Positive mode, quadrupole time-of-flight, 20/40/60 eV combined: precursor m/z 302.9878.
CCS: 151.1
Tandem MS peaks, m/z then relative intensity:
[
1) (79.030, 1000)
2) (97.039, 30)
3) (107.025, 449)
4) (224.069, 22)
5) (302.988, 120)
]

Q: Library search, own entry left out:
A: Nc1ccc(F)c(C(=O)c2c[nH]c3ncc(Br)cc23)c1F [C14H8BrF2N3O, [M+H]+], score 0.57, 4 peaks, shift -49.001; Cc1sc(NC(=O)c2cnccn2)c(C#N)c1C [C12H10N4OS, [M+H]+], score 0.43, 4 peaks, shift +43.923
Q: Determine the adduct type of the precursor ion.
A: [M+H]+
Q: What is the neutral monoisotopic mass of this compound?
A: 301.9803
Q: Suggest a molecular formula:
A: C12H7BrN4O
Q: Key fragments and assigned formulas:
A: 79.030 C4H3N2+
Q: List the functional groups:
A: benzene ring; aryl bromide
Q: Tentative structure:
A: Brc1ccccc1-c1noc(-c2cnccn2)n1
